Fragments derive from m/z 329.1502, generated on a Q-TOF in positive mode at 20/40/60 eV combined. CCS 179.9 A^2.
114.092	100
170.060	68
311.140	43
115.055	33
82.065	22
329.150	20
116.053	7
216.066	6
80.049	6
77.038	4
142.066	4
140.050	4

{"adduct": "[M+H]+", "formula": "C18H20N2O4", "fragments": "311.140 C18H19N2O3+; 216.066 C12H10NO3+; 170.060 C11H8NO+; 114.092 C6H12NO+; 82.065 C5H8N+", "smiles": "COC1CC(CO)N(C(=O)c2cc(Oc3ccccc3)ccn2)C1"}
